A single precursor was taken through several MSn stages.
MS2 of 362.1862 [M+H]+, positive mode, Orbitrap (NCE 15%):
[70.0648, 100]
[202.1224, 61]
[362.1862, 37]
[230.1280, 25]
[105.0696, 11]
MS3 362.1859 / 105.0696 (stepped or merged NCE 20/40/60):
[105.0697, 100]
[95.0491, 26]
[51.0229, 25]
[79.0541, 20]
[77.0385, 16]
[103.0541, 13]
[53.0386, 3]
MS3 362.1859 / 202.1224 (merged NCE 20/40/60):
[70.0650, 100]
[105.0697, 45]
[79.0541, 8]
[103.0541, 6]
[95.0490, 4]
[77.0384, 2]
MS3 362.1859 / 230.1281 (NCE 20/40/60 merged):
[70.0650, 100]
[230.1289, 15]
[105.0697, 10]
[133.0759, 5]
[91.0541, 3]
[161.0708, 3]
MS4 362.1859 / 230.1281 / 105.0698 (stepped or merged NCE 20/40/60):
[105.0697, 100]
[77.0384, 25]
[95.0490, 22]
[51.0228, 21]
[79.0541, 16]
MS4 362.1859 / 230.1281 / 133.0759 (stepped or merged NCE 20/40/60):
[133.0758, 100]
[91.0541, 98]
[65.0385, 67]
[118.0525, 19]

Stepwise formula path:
C22H24N3O2+, minus C14H15N3O2 gives C8H9+
C22H24N3O2+, minus C9H8N2O gives C13H16NO+
C22H24N3O2+, minus C9H8O gives C13H16N3O+, minus C5H7N3O gives C8H9+
C22H24N3O2+, minus C9H8O gives C13H16N3O+, minus C5H7NO gives C8H9N2+
FORMULA: C22H23N3O2
NAME: 1-{2-[3-(3-METHYLPHENYL)-1,2,4-OXADIAZOL-5-YL]PYRROLIDIN-1-YL}-2-PHENYLPROPAN-1-ONE
SMILES: c1ccc(C(C)C(=O)N2CCCC2c2nc(-c3cccc(C)c3)no2)cc1
